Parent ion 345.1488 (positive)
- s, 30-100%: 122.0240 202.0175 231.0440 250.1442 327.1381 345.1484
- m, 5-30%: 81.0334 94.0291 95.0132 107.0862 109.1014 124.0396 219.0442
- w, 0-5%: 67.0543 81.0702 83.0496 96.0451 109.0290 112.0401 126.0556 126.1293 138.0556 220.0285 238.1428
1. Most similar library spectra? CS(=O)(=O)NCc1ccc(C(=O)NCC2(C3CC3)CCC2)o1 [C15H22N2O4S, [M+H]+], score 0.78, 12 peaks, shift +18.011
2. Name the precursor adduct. [M+H]+
3. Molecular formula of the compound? C15H24N2O5S
4. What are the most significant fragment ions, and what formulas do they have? 250.1442 C14H20NO3+; 202.0175 C7H8NO4S+; 122.0240 C6H4NO2+
5. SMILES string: OCC1CCCC(CNC(=O)c2ccc(CNS(C)(=O)=O)o2)C1
6. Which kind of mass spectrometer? Bruker timsTOF Pro 2
7. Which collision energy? 20/40/60 eV combined
8. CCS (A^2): 179.1
